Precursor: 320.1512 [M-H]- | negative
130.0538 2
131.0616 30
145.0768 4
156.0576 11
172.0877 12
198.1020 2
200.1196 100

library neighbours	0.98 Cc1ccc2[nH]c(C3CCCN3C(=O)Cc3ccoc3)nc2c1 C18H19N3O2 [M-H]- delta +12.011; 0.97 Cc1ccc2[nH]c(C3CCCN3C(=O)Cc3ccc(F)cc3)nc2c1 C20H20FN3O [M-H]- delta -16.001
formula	C18H19N5O
fragments	200.1196 C12H14N3-, 172.0877 C10H10N3-, 156.0576 C9H6N3-, 145.0768 C9H9N2-, 131.0616 C8H7N2-
rdbe	12
groups	urea, benzene ring, pyridine, pyrrolidine, imidazole
smiles	Cc1ccc2[nH]c(C3CCCN3C(=O)Nc3ccncc3)nc2c1
instrument	Bruker timsTOF Pro 2
collision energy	20/40/60 eV combined
ccs	180.6
